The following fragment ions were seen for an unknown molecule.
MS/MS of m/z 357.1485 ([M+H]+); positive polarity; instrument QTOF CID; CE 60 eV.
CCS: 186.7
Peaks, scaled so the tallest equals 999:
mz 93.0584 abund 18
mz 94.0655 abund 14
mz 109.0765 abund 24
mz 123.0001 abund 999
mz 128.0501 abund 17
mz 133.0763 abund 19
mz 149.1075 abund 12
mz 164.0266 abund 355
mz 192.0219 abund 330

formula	C19H21ClN4O
smiles	c1(C(=O)N2CCCC2c2c(C)n[nH]c2C)c(Cl)c2ccccc2n1C
name	3-chloro-2-[2-(3,5-dimethyl-1H-pyrazol-4-yl)pyrrolidine-1-carbonyl]-1-methyl-1H-indole
